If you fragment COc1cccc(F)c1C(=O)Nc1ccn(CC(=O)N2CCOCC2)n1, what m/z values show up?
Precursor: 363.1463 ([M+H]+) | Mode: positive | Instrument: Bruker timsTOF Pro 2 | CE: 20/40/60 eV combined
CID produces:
LARGE, 30-100%:
363.1474 [C17H20FN4O4+] 153.0352 [C8H6FO2+]
MEDIUM, 5-30%:
345.1366 [C17H18FN4O3+] 138.0115 110.0168 100.0763 [C5H10NO+]
SMALL, 0-5%:
248.0838 [C12H11FN3O2+] 232.0886 [C12H11FN3O+] 230.0735 [C12H9FN3O+] 122.0360 97.0446 [C6H6F+] 95.0297 [C6H4F+]
Ion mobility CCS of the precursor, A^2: 189.3
